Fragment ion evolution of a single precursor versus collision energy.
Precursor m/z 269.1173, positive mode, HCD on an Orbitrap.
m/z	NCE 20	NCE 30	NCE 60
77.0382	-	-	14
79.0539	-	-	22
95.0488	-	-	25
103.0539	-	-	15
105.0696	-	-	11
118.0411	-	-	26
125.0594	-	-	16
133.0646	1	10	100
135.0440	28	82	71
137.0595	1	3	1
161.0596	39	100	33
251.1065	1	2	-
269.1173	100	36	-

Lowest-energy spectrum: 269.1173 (C17H17O3+) on top. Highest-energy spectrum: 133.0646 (C9H9O+) on top.
Precursor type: [M+H]+. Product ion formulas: 161.0596 C10H9O2+; 135.0440 C8H7O2+; 133.0646 C9H9O+; 118.0411 C8H6O+; 105.0696 C8H9+; 103.0539 C8H7+; 95.0488 C6H7O+; 79.0539 C6H7+. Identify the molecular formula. C17H16O3. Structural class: Chalcones and dihydrochalcones. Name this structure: 4,4'-Dimethoxychalcone. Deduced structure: COc1ccc(C=CC(=O)c2ccc(OC)cc2)cc1.
